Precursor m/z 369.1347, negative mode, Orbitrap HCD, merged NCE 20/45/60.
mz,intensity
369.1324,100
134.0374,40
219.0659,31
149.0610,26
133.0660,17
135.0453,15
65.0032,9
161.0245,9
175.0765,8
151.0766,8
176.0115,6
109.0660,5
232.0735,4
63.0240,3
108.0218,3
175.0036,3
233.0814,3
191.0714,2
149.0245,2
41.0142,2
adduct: [M-H]-
formula: C21H22O6
groups: ketone; phenol; methoxy; benzene ring; prenyl
smiles: COc1cc(C2CC(=O)c3c(cc(O)c(CC=C(C)C)c3O)O2)ccc1O
name: 5,7-dihydroxy-2-(4-hydroxy-3-methoxyphenyl)-6-(3-methylbut-2-enyl)-2,3-dihydrochromen-4-one
